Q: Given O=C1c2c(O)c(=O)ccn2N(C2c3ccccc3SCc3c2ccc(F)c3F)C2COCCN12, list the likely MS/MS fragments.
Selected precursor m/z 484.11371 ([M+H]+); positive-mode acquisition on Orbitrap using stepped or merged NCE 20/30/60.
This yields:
m/z | Abundance
----- | -----
183.06022 | 0.02
214.05851 | 0.77
215.06631 | 0.10
227.03214 | 0.05
236.06622 | 0.21
247.03830 | 1.00
